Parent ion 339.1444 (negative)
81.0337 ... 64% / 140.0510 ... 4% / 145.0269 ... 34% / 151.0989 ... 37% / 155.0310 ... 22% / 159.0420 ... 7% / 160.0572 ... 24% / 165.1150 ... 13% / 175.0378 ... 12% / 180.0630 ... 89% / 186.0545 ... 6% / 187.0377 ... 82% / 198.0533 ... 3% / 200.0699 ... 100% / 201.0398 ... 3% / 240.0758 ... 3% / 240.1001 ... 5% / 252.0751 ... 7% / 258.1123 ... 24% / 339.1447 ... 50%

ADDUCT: [M-H]-
CANDIDATE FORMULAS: C11H17FN10O2 (-0.9 ppm), C16H19F3N4O (+1.7 ppm), C18H28O2S2 (-4.1 ppm), C12H26FN4O2PS (+5.5 ppm), C16H24F4OS (+9.6 ppm); 49 CHNOPSFCl formulas within 10 ppm
FORMULA: C16H19F3N4O
FRAGMENTS: 258.1123 C13H15F3NO-; 200.0699 C10H9F3N-; 187.0377 C9H6F3O-; 180.0630 C10H8F2N-; 155.0310 C8H5F2O-; 151.0989 C7H11N4-; 145.0269 C7H4F3-; 81.0337 C5H5O-
GROUPS: tertiary amine, benzene ring, morpholine, trifluoromethyl
SMILES: CC1(C)CN(Cc2c[nH]nn2)CC(c2cccc(C(F)(F)F)c2)O1
INSTRUMENT: Bruker timsTOF Pro 2
COLLISION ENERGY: 40 eV
CCS: 186.7
